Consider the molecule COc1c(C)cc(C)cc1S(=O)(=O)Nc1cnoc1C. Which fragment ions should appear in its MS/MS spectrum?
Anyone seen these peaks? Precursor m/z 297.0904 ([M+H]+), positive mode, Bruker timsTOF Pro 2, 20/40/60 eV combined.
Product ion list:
strong (>30%): 91.055 [C7H7+] 135.081 [C9H11O+]
medium (5-30%): 77.039 [C6H5+] 79.055 103.055 [C8H7+] 105.071 [C8H9+] 120.057 [C8H8O+]
weak (<5%): 119.050 [C8H7O+] 199.043 [C9H11O3S+]
CCS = 245.5
